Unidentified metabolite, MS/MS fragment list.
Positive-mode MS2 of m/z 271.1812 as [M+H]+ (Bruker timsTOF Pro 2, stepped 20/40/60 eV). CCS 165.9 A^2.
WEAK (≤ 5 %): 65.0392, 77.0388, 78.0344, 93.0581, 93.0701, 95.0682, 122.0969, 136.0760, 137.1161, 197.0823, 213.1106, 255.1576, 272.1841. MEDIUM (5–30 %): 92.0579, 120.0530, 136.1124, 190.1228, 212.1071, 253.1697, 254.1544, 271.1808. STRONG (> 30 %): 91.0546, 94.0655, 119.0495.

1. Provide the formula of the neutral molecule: C17H22N2O
2. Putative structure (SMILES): Cc1cccc(C(=O)NC(C)CCc2cccn2C)c1
3. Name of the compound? 3-methyl-N-[4-(1-methyl-1H-pyrrol-2-yl)butan-2-yl]benzamide
